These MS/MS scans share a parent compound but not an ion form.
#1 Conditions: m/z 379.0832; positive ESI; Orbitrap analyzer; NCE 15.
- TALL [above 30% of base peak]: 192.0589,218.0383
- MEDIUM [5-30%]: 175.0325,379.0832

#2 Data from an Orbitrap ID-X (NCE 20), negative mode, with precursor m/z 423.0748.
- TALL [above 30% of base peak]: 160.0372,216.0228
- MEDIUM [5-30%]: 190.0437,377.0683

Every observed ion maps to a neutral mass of 378.0759 from 379.0832 as [M+H]+; 378.0766 from 423.0748 as [M+HCOO]-.
Formula	C17H13F3N4OS
Fragments	from the [M+HCOO]- precursor, 377.0683 C17H12F3N4OS-, 160.0372 C7H5F3N-
Smiles	O=C(NCc1nccnc1-c1ccsc1)Nc1ccc(C(F)(F)F)cc1
